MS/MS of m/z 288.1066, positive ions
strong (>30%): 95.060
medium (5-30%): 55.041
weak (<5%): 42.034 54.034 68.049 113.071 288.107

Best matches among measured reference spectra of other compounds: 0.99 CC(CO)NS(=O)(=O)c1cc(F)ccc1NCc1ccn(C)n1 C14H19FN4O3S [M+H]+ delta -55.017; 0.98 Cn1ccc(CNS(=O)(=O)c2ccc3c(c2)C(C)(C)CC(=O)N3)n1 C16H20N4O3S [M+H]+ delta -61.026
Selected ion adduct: [M+H]+
Give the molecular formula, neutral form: C11H12F3N5O
Assign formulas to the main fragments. 95.060 C5H7N2+
Q: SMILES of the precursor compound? C(F)(F)(F)c1cc(C(=O)NCc2ccn(C)n2)nn1C
Putative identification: 1-methyl-N-[(1-methyl-1H-pyrazol-3-yl)methyl]-5-(trifluoromethyl)-1H-pyrazole-3-carboxamide
MS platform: Orbitrap ID-X
Which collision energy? stepped or merged NCE 20/30/60
